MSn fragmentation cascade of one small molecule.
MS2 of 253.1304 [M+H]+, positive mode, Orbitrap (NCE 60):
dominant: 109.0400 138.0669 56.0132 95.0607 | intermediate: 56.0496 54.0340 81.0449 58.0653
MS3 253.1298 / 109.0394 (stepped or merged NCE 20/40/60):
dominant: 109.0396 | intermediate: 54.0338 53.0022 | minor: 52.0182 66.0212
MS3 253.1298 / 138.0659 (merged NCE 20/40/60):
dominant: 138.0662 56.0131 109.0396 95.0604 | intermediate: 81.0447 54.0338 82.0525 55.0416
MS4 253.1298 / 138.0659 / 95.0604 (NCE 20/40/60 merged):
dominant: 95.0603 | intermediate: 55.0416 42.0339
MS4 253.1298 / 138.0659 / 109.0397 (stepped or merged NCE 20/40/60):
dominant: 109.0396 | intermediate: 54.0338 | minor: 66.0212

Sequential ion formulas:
C11H17N4O3+, minus C6H12N2O2 gives C5H5N2O+
C11H17N4O3+, minus C5H9NO2 gives C6H8N3O+, minus CHNO gives C5H7N2+
C11H17N4O3+, minus C5H9NO2 gives C6H8N3O+, minus CH3N gives C5H5N2O+
formula: C11H16N4O3
smiles: COCCN1CN(C(=O)c2ccnn2C)CC1=O
